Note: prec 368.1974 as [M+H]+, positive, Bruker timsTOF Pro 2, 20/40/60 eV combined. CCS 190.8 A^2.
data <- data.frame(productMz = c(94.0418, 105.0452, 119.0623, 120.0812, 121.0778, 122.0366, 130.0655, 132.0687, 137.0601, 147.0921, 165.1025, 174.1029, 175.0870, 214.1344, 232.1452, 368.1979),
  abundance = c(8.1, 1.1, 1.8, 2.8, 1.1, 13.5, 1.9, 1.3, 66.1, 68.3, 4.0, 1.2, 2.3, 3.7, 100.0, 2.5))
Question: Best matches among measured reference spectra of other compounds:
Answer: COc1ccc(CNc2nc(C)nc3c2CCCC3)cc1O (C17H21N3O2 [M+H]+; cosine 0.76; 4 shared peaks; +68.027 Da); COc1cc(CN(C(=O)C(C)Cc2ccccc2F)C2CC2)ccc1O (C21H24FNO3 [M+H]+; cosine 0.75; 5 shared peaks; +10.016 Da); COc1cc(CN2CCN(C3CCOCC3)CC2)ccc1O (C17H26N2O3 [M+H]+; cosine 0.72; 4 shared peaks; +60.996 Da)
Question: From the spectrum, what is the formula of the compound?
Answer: C21H25N3O3
Question: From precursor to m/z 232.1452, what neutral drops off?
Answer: C8H8O2
Question: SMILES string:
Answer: COc1cc(CN(C(=O)c2cc(N3CCCC3)ccn2)C2CC2)ccc1O
Question: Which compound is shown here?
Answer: N-cyclopropyl-N-[(4-hydroxy-3-methoxyphenyl)methyl]-4-(pyrrolidin-1-yl)pyridine-2-carboxamide
